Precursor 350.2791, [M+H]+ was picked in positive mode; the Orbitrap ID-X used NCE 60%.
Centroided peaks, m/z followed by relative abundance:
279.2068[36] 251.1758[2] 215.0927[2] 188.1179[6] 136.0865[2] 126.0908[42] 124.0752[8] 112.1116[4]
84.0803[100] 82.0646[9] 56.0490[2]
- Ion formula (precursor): C20H36N3O2+
- Proposed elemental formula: C20H35N3O2
- What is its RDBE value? 5
- What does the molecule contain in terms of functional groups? amide, tertiary amine, piperidine, pyrrolidine
- Predicted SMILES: CC(=O)N1CCC(CC(=O)N2CCCCC2CCN2CCCC2)CC1
- Library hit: 2-(1-ACETYLPIPERIDIN-4-YL)-1-{2-[2-(PYRROLIDIN-1-YL)ETHYL]PIPERIDIN-1-YL}ETHAN-1-ONE
